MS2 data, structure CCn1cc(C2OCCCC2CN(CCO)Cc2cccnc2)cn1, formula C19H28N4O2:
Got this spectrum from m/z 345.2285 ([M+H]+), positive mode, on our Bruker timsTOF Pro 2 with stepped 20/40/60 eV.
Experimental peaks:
Masse 65.0388 Int. 3 [C5H5+]
Masse 92.0496 Int. 74 [C6H6N+]
Masse 165.1031 Int. 100 [C9H13N2O+]
Masse 345.2285 Int. 3 [C19H29N4O2+]
